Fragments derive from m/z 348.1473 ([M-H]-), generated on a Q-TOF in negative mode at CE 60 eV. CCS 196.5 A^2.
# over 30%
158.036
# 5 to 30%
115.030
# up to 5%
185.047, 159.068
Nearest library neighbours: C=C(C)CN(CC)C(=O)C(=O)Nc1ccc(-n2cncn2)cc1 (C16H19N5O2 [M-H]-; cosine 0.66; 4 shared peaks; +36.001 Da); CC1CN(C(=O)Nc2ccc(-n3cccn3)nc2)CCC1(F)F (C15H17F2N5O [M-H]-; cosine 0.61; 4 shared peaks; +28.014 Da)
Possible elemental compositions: C19H19N5O2 (+2.0 ppm), C11H23N7O4S (+3.9 ppm), C10H22F3N5O5 (-7.8 ppm), C16H29ClNO3P (-8.0 ppm); 55 CHNOPSFCl formulas within 10 ppm
Deduce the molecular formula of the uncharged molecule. C19H19N5O2
Annotate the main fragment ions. 185.047 C9H5N4O-; 159.068 C8H7N4-
Q: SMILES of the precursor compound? c1ccc(NC(=O)c2cccc(C(=O)N(C)CC)c2)cc1-n1cnnc1
